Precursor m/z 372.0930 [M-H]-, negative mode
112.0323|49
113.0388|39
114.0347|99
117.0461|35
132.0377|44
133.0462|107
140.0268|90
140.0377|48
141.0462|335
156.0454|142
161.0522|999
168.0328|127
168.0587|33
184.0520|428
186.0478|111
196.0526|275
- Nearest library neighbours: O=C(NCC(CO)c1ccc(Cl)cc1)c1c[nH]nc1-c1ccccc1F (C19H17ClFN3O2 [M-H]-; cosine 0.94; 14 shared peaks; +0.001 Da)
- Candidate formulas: C19H17ClFN3O2 (+2.5 ppm), C11H18ClF6N3O2 (+3.0 ppm), C14H23ClF2NO4P (-5.0 ppm), C22H13F2N3O (-6.4 ppm), C11H14F2N9O2P (+7.1 ppm); 116 CHNOPSFCl formulas within 10 ppm
- what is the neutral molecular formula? C19H17ClFN3O2
- Fragmentation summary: 184.0520 C10H6N3O-; 161.0522 C9H6FN2-; 141.0462 C9H5N2-
- Tentative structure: O=C(NCC(CO)c1cccc(Cl)c1)c1c[nH]nc1-c1ccccc1F
- MS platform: Bruker timsTOF Pro 2
- CE: 60 eV
- Collision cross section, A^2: 189.0
